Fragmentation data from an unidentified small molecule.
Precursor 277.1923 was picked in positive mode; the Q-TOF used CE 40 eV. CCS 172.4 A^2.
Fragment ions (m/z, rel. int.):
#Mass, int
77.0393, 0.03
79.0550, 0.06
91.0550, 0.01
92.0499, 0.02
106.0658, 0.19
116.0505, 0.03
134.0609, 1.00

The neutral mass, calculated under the [M+H]+ assumption, is 277.1923 - 1.0073 = 276.1850 Da.
Got 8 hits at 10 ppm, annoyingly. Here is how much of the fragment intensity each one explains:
C14H29O3P -1.5 ppm, 0%
C9H24N8S +2.0 ppm, 4%
C16H24N2O2 +4.5 ppm, 100%
C11H25ClN6 +7.6 ppm, 75%
C11H22F2N6 -8.6 ppm, 4%
Final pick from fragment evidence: C16H24N2O2, at +4.5 ppm, RDBE 6.
Subformula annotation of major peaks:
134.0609 C8H8NO+, loss of C8H17NO
106.0658 C7H8N+, loss of C9H17NO2
79.0550 C6H7+, loss of C10H18N2O2
ID: NC(=O)c1cccc(CNCC2(O)CCCCCC2)c1  FORMULA: C16H24N2O2
